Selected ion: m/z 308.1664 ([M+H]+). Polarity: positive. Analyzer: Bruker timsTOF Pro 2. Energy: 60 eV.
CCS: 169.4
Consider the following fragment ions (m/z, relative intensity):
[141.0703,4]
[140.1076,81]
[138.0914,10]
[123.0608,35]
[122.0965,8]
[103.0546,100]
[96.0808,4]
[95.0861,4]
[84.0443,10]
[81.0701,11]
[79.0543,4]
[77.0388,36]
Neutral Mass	307.1584
Fragments	140.1076 C8H14NO+; 123.0608 C8H8F+; 103.0546 C8H7+; 81.0701 C6H9+; 77.0388 C6H5+
Formula	C17H22FNO3
Smiles	CC(C(=O)N1CCCCC1CCC(=O)O)c1cccc(F)c1
